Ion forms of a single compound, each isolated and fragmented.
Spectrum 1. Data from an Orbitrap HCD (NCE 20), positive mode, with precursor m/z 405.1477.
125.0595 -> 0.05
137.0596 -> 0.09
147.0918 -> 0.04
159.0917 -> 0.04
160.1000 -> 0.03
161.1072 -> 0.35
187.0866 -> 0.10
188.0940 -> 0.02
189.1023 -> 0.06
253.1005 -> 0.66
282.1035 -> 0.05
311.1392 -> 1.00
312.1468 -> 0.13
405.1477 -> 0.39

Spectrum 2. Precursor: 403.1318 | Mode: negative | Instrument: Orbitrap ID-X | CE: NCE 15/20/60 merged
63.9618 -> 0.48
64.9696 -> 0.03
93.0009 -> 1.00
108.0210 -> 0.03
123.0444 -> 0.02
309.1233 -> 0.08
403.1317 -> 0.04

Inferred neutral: 404.1404 from 405.1477 as [M+H]+; 404.1391 from 403.1318 as [M-H]-
1. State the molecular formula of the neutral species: C20H24N2O5S
2. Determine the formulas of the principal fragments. from the [M+H]+ precursor, 312.1468 C18H20N2O3+, 311.1392 C18H19N2O3+, 253.1005 C12H17N2O2S+, 187.0866 C11H11N2O+, 161.1072 C10H13N2+
3. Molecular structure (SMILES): CCS(=O)(=O)N1CCCc2cc(NC(=O)COc3ccccc3OC)ccc21
